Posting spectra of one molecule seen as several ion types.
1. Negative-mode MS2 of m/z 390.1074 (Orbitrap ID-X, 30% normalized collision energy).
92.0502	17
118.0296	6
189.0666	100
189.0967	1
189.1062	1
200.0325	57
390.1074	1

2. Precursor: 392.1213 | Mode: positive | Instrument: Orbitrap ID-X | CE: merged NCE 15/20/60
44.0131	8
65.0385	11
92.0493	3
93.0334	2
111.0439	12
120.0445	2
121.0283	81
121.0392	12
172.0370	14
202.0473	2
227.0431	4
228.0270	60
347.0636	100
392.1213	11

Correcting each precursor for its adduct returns 391.1147 from 390.1074 as [M-H]-; 391.1140 from 392.1213 as [M+H]+.
- Empirical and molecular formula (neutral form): C19H16F3N3O3
- Label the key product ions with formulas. from the [M+H]+ precursor, 347.0636 C17H10F3N2O3+, 228.0270 C10H5F3NO2+, 227.0431 C10H6F3N2O+, 172.0370 C8H5F3N+, 44.0131 CH2NO+
- Top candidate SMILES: CCNC(=O)c1ccc(NC(=O)c2cc3c(C(F)(F)F)cc(C)nc3o2)cc1
